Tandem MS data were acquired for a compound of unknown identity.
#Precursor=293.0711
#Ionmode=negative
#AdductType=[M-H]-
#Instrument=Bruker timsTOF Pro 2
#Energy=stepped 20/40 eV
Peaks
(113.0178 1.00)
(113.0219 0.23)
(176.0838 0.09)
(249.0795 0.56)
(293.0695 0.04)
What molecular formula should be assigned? C12H14N4O3S. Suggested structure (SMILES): c1sc(CNC(=O)c2c(C)nn(C)c2C)nc1C(=O)O.
